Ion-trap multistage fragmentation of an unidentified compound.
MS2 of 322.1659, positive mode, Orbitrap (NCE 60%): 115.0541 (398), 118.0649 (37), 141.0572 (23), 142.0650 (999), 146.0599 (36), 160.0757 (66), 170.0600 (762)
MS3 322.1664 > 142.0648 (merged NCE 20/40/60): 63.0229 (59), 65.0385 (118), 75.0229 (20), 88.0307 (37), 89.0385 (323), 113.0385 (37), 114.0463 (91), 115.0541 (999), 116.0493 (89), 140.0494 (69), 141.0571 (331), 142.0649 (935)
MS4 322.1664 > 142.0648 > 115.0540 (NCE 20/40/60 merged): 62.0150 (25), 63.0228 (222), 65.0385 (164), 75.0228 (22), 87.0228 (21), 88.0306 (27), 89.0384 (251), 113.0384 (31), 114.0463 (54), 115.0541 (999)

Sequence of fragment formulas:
C18H20N5O+ -(C8H12N4O)-> C10H8N+ -(CHN)-> C9H7+
ADDUCT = [M+H]+
FORMULA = C18H19N5O
SMILES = C1CC(Cn2nccn2)N(C(=O)c2ccc(-n3cccc3)cc2)C1
